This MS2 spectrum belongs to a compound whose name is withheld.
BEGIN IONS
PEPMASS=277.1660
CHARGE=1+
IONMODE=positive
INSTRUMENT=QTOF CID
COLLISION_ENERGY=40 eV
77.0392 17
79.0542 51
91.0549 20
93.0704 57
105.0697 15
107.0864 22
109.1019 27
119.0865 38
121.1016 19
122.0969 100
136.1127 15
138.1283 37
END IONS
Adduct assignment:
[M+H-H2O]+
Which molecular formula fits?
C14H22N4O3
Moieties:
alcohol; urea; piperidine
Canonical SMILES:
C1CN(C(=O)NCc2nonc2C)CC2CCCCC12O
Proper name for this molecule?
4a-hydroxy-N-[(4-methyl-1,2,5-oxadiazol-3-yl)methyl]-decahydroisoquinoline-2-carboxamide
